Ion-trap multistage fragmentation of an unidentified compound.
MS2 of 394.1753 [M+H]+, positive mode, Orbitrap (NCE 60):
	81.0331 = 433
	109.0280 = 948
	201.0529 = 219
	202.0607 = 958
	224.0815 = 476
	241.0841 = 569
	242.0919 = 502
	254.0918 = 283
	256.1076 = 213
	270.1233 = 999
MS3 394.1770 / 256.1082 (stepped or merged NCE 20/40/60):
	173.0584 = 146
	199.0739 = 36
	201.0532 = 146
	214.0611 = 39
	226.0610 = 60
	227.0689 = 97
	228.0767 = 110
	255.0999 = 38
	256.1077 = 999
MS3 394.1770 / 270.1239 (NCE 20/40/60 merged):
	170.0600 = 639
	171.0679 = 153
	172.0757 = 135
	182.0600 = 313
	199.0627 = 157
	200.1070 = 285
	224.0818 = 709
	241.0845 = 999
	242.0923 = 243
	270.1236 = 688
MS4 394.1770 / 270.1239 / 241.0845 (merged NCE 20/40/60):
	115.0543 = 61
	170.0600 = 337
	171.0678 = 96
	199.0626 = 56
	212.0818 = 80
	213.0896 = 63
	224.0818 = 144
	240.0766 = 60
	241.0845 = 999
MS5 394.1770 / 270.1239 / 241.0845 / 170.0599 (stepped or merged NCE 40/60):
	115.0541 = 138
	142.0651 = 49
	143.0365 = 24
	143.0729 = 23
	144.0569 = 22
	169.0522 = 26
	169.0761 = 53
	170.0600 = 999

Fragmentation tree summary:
C22H24N3O4+, minus C8H10O2 gives C14H14N3O2+
Question: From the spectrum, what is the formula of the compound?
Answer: C22H23N3O4
Question: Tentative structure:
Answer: C=C(C)COc1ccc(-c2nc(N)ncc2Oc2ccccc2OCC)c(O)c1
